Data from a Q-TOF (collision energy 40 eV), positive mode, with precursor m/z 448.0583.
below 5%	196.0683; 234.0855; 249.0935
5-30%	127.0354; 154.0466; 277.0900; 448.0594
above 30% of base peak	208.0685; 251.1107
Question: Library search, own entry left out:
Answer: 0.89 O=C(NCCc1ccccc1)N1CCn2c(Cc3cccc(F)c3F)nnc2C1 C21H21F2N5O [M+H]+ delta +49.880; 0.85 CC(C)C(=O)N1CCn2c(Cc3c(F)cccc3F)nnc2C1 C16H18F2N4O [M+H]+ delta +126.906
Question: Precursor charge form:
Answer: [M+H]+
Question: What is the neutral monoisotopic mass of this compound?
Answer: 447.0506
Question: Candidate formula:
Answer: C19H16BrF2N5O
Question: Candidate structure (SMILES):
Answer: c1cc(F)c(F)c(Cc2nnc3n2CCN(C(=O)Nc2ccc(Br)cc2)C3)c1
